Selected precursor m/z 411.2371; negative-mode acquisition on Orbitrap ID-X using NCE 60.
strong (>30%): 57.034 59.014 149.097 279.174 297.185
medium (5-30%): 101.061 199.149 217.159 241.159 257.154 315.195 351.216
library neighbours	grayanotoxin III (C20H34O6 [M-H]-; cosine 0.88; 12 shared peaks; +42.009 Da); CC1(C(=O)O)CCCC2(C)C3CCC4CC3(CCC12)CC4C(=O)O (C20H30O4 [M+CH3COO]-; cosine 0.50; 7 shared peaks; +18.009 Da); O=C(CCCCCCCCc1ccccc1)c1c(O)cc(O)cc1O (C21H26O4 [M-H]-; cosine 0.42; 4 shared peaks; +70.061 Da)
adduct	[M-H]-
formula	C22H36O7
precursor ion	C22H35O7-
smiles	C(C)(=O)OC1C2CCC3C(C)(O)C4CC(O)C(C)(C)C4(O)C(O)CC13CC2(C)O
name	Grayanotoxin i
reported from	Eubotryoides grayana, Rhododendron luteum and others
